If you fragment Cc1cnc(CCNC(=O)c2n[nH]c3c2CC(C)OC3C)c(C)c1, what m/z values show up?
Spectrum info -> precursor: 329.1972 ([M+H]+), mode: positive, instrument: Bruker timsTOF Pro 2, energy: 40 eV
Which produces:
intense [>30%]	134.0970 [C9H12N+]
moderate [5-30%]	135.0562 [C7H7N2O+] 179.0822 [C9H11N2O2+]
faint [<5%]	106.0658 [C7H8N+] 151.1235 [C9H15N2+]
